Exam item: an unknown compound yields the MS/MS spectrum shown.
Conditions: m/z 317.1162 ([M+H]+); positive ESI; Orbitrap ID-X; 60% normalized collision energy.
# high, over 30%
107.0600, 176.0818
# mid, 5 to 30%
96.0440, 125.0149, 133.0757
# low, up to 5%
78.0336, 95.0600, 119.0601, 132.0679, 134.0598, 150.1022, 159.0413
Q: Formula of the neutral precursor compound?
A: C16H17ClN4O
Q: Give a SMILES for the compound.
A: O=C(NCc1ccc(Cl)cc1)NC1CN(c2ccccn2)C1
